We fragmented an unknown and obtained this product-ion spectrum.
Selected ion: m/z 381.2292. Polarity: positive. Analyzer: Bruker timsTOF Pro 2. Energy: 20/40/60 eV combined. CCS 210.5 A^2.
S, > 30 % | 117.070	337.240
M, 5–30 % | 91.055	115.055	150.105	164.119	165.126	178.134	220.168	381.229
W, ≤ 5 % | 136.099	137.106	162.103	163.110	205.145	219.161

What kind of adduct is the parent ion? [M+H]+. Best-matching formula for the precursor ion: C22H29N4O2+. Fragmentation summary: 337.240 C21H29N4+; 178.134 C10H16N3+; 117.070 C9H9+; 115.055 C9H7+; 91.055 C7H7+. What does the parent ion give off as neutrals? CO2 (carbon dioxide) to 337.240. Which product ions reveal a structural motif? 91.055 = benzyl/tropylium. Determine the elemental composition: C22H28N4O2. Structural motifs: carboxylic acid; tertiary amine; aniline nitrogen; benzene ring; piperazine; pyrimidine. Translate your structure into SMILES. CC(C)(C)c1cc(N2CCN(CC=Cc3ccccc3)CC2)nc(C(=O)O)n1.
